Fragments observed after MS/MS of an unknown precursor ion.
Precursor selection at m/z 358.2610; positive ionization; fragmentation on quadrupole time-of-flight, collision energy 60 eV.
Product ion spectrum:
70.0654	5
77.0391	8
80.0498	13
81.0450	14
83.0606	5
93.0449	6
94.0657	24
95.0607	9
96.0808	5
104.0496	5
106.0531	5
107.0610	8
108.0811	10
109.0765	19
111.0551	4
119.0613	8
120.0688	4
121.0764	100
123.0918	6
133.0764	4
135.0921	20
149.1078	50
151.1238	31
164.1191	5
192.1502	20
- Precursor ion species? [M+H]+
- Assign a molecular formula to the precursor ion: C20H32N5O+
- Annotate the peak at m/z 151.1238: C9H15N2+
- Deduce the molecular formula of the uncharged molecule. C20H31N5O
- Moieties: tertiary amine; piperidine; pyrazole
- What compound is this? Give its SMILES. CCn1nccc1C1CCN(CC2CCCOC2c2cnn(C)c2)CC1
